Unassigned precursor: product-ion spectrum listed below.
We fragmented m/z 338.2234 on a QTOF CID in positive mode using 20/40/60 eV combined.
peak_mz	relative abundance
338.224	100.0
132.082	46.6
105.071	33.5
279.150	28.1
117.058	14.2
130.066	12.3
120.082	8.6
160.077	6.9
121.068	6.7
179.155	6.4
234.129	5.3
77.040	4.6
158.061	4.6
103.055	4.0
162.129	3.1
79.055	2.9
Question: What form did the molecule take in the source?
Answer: [M+H]+
Question: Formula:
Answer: C21H27N3O
Question: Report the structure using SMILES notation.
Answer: CCN(C)Cc1cccc(CNC(=O)C2CCCc3cccnc32)c1
Question: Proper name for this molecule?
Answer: N-[(3-{[ethyl(methyl)amino]methyl}phenyl)methyl]-5,6,7,8-tetrahydroquinoline-8-carboxamide
